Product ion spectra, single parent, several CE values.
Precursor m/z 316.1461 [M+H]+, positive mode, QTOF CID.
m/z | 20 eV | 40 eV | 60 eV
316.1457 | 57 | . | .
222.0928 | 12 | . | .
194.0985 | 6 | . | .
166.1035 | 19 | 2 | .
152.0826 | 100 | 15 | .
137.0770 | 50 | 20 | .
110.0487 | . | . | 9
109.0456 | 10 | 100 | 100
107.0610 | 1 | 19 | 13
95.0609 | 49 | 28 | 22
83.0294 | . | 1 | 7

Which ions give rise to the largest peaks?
222.0928 C12H13FNO2+; 166.1035 C10H13FN+; 137.0770 C9H10F+; 109.0456 C7H6F+; 95.0609 C5H7N2+
Predicted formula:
C17H18FN3O2
Annotated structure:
C(=O)(CNC(=O)C(CC)c1ccc(F)cc1)Nc1cccnc1
